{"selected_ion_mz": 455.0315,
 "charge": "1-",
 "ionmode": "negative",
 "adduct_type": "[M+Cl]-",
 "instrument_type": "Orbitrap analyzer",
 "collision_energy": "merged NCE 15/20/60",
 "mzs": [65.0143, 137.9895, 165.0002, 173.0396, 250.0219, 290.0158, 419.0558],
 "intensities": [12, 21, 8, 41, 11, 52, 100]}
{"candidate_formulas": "C19H15ClF2N4OS (-0.5 ppm), C12H15F3N2O11 (-1.7 ppm), C10H18ClFN6O7S (-2.2 ppm), C10H15ClF6N4O5 (-3.4 ppm), C22H9ClN8 (-4.2 ppm); 148 CHNOPSFCl formulas within 5 ppm", "formula": "C19H15ClF2N4OS", "fragments": "419.0558 C19H14ClF2N4OS-, 290.0158 C13H9ClN3OS-", "smiles": "O=C(CSc1cc(NCc2ccc(Cl)cc2)ncn1)Nc1cc(F)ccc1F"}
